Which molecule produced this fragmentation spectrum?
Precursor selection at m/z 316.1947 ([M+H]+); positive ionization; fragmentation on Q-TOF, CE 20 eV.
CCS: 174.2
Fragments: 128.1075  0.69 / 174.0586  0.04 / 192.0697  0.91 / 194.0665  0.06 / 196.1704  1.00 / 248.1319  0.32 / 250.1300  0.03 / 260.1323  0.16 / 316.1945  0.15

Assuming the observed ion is [M+H]+, M is 316.1947 - 1.0073 = 315.1874 Da.
Taking C16H29NO3S from the 14 candidates at 10 ppm (+1.9 ppm error, RDBE 3).
Assign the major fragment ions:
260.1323 C12H22NO3S+, loss of butene (C4H8)
248.1319 C11H22NO3S+, loss of C5H8
196.1704 C12H22NO+, loss of C4H8O2S
192.0697 C7H14NO3S+, loss of C9H16
174.0586 C7H12NO2S+, loss of C9H18O
128.1075 C7H14NO+, loss of C9H16O2S
Bond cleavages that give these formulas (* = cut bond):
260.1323 *S(=O)(=O)CC(=O)N(C1CCCC1)C1CCCC1
196.1704 *CC(=O)N(C1CCCC1)C1CCCC1
Here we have N,N-dicyclopentyl-2-(2-methylpropane-2-sulfonyl)acetamide, C16H29NO3S, whose SMILES is CC(C)(C)S(=O)(=O)CC(=O)N(C1CCCC1)C1CCCC1.
